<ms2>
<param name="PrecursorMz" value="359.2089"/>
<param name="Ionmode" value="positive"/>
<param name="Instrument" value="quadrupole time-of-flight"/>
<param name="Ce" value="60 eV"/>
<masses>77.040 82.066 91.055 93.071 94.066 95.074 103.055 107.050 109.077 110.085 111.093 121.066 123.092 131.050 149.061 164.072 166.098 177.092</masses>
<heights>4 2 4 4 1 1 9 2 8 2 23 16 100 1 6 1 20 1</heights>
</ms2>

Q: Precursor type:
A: [M+H]+
Q: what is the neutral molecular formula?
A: C19H26N4O3
Q: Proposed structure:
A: CCOc1ccc2c(c1)C(NC(=O)NCc1c(C)nn(C)c1C)CCO2
